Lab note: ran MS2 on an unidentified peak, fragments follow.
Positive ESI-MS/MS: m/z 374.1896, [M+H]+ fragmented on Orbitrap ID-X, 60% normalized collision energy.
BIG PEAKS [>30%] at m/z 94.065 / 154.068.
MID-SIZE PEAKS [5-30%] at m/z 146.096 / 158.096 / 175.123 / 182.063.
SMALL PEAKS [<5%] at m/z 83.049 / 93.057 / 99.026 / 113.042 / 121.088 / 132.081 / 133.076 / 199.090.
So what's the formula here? C20H27N3O2S
Structure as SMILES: Cc1sc(CC(=O)N2CCC(O)(Cc3ccncc3)CC2)nc1C(C)C
